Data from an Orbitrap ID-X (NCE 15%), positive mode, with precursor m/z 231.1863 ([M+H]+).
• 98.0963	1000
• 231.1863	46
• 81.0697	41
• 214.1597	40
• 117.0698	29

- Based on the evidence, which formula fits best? C15H22N2
- Substructures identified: primary amine, secondary amine, benzene ring
- What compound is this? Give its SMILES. c1ccc(C2CC2NC2CCC(N)CC2)cc1
- Name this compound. Iadademstat
